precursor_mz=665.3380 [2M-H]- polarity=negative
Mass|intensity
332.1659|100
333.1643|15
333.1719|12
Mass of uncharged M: 333.1722. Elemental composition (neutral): C14H27N3O4S. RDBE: 3. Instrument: Bruker timsTOF Pro 2. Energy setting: 20 eV. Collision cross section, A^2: 253.8.
